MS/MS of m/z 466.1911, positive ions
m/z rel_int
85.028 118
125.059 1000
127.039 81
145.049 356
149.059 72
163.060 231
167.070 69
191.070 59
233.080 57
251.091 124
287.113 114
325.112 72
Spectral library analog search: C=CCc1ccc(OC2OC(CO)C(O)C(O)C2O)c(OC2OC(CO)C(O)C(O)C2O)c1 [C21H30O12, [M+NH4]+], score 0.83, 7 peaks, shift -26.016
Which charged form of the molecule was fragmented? [M+NH4]+
Exact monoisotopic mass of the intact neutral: 448.1581
Elemental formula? C19H28O12
Structural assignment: C1(O)C(OCC2OC(Oc3cc(C)cc(O)c3)C(O)C(O)C2O)OC(CO)C(O)C1O
Name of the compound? Orcinol gentiobioside
Known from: Curculigo orchioides, Curculigo breviscapa
Instrument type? Orbitrap ID-X
Energy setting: NCE 15
